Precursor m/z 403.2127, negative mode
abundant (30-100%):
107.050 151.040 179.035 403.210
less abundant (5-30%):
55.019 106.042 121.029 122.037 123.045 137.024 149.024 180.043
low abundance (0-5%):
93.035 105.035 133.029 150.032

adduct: [M-H]-
formula: C23H32O6
precursor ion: C23H31O6-
fragments: 180.043 C9H8O4-, 179.035 C9H7O4-, 151.040 C8H7O3-, 137.024 C7H5O3-, 123.045 C7H7O2-, 121.029 C7H5O2-, 107.050 C7H7O-, 55.019 C3H3O-
class: Organoheterocyclic compounds / Benzofurans
name: Mer NF5003B
smiles: CC1CCC2C(C)(C)C(O)C(O)CC2(C)C12Cc1c(O)cc(CO)c(C=O)c1O2
reported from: Stachybotrys chartarum
instrument: Orbitrap ID-X, MSn scans merged into one pseudo-MS2
collision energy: NCE 20/40/60/75 merged
